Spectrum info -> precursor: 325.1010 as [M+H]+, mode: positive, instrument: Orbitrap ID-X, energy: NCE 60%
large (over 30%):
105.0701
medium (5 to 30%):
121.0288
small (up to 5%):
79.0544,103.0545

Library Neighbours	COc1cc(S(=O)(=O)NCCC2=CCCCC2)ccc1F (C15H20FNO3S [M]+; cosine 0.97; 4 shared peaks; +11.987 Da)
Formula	C18H16N2O2S
Fragments	121.0288 C7H5O2+; 105.0701 C8H9+; 79.0544 C6H7+
Smiles	O=C(Nc1nccs1)c1ccc(OCCc2ccccc2)cc1
